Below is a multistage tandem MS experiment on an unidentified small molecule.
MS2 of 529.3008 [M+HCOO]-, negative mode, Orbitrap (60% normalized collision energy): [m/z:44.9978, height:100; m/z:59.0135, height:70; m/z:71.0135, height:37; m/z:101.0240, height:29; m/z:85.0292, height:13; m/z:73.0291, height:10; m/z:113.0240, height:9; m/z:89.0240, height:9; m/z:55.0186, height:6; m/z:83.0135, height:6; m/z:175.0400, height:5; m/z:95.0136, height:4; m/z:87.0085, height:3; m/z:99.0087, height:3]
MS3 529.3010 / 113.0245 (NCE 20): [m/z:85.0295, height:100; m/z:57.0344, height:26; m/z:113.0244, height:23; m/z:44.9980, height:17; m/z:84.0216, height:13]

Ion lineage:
C27H45O10-, minus C22H40O7 gives C5H5O3-
1. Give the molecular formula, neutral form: C26H44O8
2. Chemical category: Prenol lipids / Terpene glycosides
3. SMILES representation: O(C1CC2C(C)(C)C(O)CCC2(C)C(CCC(C)=CCO)C1=C)C1OC(CO)C(O)C(O)C1O
